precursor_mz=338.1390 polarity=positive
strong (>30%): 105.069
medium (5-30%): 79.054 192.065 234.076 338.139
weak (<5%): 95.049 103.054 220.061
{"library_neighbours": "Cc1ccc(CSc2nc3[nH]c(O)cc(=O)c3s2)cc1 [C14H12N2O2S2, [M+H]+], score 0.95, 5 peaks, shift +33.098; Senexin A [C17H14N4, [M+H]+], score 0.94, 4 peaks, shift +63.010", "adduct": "[M+H]+", "candidate_formulas": "C12H21ClFN5O3 (+0.1 ppm), C20H19NO4 (+0.9 ppm), C13H19N7O2S (-1.1 ppm); 26 CHNOPSFCl formulas within 5 ppm", "formula": "C20H19NO4", "smiles": "COC(=O)c1cc(OCc2ccccc2C)c2cc(OC)ccc2n1", "instrument": "Orbitrap ID-X", "collision_energy": "NCE 20/30/60 merged"}
